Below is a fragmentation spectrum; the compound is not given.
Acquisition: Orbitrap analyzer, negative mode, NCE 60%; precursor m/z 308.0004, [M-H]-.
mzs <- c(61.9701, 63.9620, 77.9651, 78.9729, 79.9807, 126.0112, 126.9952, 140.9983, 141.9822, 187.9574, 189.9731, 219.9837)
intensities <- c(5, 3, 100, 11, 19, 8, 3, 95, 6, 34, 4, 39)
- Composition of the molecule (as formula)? C10H12ClNO6S
- What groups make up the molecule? carboxylic acid; alcohol; methoxy; sulfonamide; benzene ring; aryl chloride
- Proposed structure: COc1cc(Cl)ccc1S(=O)(=O)NCC(O)C(=O)O
